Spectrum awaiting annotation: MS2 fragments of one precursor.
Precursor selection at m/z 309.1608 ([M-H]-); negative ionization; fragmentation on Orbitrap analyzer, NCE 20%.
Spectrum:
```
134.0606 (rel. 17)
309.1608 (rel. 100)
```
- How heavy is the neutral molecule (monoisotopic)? 310.1681
- Report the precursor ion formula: C19H21N2O2-
- Label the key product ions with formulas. 134.0606 C8H8NO-
- Which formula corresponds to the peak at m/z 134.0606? C8H8NO-
- What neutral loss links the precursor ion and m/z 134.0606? C11H13NO
- Formula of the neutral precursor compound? C19H22N2O2
- Double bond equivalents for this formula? 10
- What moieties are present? amide, benzene ring
- Any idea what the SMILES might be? Cc1cccc(C(=O)NCC(C)NC(=O)c2cccc(C)c2)c1
